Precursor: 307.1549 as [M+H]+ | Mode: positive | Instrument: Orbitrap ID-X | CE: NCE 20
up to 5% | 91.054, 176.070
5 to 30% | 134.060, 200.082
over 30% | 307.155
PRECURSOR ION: C18H19N4O+
FORMULA: C18H18N4O
SMILES: c1ccc(-n2ncc(C(=O)N(C)c3ccccc3)c2CC)nc1
